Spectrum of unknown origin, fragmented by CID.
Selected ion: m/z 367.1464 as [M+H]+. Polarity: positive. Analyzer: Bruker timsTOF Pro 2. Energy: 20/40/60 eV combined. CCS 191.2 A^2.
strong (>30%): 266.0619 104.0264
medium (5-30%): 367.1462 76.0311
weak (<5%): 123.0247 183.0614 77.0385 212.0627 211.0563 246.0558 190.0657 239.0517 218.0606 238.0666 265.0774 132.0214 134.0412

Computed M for [M+H]+: 367.1464 - 1.0073 = 366.1391
95 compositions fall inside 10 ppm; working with C21H19FN2O3 (+3.1 ppm; RDBE 13).
Top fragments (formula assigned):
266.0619 C16H9FNO2+, loss of C5H11NO
76.0311 C6H4+, loss of C15H16FN2O3
Conclusion: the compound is O=C(NC1CCOCC1)c1ccccc1-c1ncc(-c2ccccc2F)o1, formula C21H19FN2O3.
